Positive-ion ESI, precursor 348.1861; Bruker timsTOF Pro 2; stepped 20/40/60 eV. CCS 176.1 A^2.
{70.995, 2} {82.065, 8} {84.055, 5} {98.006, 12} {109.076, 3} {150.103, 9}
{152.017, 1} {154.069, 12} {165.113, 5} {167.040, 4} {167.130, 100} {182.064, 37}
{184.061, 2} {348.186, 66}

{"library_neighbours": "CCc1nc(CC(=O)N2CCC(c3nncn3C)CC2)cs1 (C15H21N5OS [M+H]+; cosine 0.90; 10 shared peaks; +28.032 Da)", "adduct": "[M+H]+", "neutral_mass": "347.1780", "candidate_formulas": "C17H25N5OS (+2.4 ppm), C15H27FN3O3P (+4.1 ppm), C10H26FN5O7 (-8.1 ppm); 34 CHNOPSFCl formulas within 10 ppm", "formula": "C17H25N5OS", "groups": "amide, piperidine, thiazole", "smiles": "Cn1cnnc1C1CCN(C(=O)Cc2csc(C(C)(C)C)n2)CC1"}
